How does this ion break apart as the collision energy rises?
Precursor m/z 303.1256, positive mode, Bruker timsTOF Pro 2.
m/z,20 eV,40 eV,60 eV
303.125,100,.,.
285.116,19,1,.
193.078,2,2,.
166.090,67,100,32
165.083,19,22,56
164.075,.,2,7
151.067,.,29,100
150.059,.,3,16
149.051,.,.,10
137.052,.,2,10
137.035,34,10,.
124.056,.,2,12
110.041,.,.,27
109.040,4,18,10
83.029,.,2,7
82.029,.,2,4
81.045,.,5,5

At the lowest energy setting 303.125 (C15H16FN4O2+) is the base peak; at the highest, 151.067 (C8H8FN2+) is.
- Which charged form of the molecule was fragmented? [M+H]+
- Assigned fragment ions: 285.116 C15H14FN4O+, 166.090 C9H11FN2+, 165.083 C9H10FN2+, 151.067 C8H8FN2+, 150.059 C8H7FN2+, 149.051 C8H6FN2+, 137.035 C6H5N2O2+, 124.056 C7H7FN+
- Chemical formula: C15H15FN4O2
- Suggested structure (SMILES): c1cc(C(=O)N2CCN(C)c3ccc(F)cc32)nnc1OC
